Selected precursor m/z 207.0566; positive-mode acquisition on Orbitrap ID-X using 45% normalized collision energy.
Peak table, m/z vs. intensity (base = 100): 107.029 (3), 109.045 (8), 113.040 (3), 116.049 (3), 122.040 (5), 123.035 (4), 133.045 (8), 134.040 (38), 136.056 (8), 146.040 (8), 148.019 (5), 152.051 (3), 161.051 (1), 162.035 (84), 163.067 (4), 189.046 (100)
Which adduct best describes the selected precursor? [M+H]+. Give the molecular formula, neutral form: C10H7FN2O2. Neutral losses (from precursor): H2O (water) to 189.046. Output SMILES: O=C(O)c1cn[nH]c1-c1ccc(F)cc1.
